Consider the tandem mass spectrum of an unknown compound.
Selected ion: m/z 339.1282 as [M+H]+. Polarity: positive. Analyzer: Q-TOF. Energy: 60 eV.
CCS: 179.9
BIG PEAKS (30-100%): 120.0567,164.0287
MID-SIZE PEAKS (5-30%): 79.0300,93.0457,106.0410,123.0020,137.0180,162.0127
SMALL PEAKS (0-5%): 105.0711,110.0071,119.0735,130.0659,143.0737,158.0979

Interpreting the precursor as [M+H]+ gives M = 339.1282 - 1.0073, i.e. 338.1209 Da.
Candidate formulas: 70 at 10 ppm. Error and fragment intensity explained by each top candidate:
C15H19FN4O2S -1.0 ppm, 100%
C18H18N4OS +2.3 ppm, 100%
C14H18N4O6 -5.1 ppm, 100%
Equally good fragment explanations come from C18H18N4OS and C14H18N4O6. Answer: C18H18N4OS, with +2.3 ppm error and RDBE 12.
Sub-formulas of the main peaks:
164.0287 C7H6N3S+, loss of C11H13NO
162.0127 C7H4N3S+, loss of C11H15NO
79.0300 C4H3N2+, loss of C14H16N2OS
Substructures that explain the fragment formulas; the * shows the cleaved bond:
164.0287 *c1cnc(-c2ncccn2)s1
162.0127 *c1cnc(-c2ncccn2)s1
79.0300 *c1ncccn1
Final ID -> CCc1ccc(CC)c(NC(=O)c2cnc(-c3ncccn3)s2)c1 | C18H18N4OS
Similar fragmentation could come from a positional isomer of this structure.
